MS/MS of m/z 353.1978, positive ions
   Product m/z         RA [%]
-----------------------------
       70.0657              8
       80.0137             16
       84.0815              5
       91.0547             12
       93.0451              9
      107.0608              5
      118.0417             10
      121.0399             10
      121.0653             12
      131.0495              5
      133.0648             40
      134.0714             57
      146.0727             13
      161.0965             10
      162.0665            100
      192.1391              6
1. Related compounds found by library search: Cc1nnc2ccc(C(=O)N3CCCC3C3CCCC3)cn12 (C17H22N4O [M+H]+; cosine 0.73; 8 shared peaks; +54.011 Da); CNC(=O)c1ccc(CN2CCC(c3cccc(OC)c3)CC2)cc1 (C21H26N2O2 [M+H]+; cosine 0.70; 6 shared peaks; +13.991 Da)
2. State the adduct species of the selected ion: [M+H]+
3. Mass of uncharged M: 352.1899
4. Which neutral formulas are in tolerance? C20H24N4O2 (+1.7 ppm), C20H32OS2 (+3.0 ppm), C13H29FN6S2 (+7.4 ppm), C14H29ClN4O4 (+7.9 ppm); 42 CHNOPSFCl formulas within 10 ppm
5. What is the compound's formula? C20H24N4O2
6. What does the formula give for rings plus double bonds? 11
7. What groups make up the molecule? methoxy; tertiary amine; benzene ring; pyridine; piperidine; imidazole
8. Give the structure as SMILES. n1c(CN2CCC(c3cccc(OC)c3)CC2)[nH]c2nc(OC)ccc12
9. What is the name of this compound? 1-({5-methoxy-3H-imidazo[4,5-b]pyridin-2-yl}methyl)-4-(3-methoxyphenyl)piperidine
10. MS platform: Bruker timsTOF Pro 2
11. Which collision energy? 60 eV
12. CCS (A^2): 196.7
